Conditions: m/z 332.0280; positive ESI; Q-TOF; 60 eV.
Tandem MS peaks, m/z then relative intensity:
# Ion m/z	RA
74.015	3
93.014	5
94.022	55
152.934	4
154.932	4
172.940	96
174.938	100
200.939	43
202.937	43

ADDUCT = [M+H]+
FORMULA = C13H15BrFNO3
RDBE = 6
GROUPS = ester; amide; methoxy; benzene ring; aryl fluoride; aryl bromide
SMILES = c1(C(=O)NC(CCC)C(=O)OC)cc(F)ccc1Br
NAME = methyl 2-[(2-bromo-5-fluorophenyl)formamido]pentanoate
